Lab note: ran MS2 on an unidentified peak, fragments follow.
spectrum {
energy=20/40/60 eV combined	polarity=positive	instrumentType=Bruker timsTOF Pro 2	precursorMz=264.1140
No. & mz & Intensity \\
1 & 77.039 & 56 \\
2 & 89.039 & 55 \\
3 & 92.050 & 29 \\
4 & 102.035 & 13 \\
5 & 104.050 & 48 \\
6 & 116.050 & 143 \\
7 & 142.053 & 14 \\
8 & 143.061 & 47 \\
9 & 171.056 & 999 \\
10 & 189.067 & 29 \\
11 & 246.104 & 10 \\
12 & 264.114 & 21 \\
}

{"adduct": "[M+H]+", "neutral_mass": "263.1059", "precursor_ion": "C16H14N3O+", "fragments": "171.056 C10H7N2O+; 143.061 C9H7N2+; 104.050 C7H6N+; 77.039 C6H5+", "formula": "C16H13N3O", "rdbe": "12", "groups": "amide, benzene ring, imidazole", "name": "N,1-diphenyl-1H-imidazole-4-carboxamide", "smiles": "O=C(Nc1ccccc1)c1cn(-c2ccccc2)cn1"}
